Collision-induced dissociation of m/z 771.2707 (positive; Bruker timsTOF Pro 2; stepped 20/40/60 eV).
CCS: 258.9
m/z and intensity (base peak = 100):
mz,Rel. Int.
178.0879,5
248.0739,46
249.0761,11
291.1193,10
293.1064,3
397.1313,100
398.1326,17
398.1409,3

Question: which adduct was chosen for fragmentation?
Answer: [2M+Na]+
Question: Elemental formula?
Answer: C18H22N4O3S
Question: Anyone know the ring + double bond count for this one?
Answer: 10
Question: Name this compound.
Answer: {[2-(4-ethoxy-3-methoxyphenyl)-1,3-thiazol-4-yl]methyl}(methyl)[(5-methyl-1,2,4-oxadiazol-3-yl)methyl]amine
Question: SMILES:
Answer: CCOc1ccc(-c2nc(CN(C)Cc3noc(C)n3)cs2)cc1OC
